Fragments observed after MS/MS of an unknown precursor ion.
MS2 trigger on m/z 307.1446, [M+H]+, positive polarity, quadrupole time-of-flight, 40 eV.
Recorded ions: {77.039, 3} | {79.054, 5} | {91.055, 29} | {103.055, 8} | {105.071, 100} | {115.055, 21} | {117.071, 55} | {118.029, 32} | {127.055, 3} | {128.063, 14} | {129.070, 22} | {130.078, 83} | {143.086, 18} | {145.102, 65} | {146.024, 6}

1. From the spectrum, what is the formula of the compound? C19H18N2O2
2. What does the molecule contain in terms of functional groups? amide, benzene ring, pyridine, furan
3. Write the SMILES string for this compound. Cc1ccccc1C1CC(NC(=O)c2nccc3occc23)C1
4. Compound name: N-[(1r,3r)-3-(2-methylphenyl)cyclobutyl]furo[3,2-c]pyridine-4-carboxamide
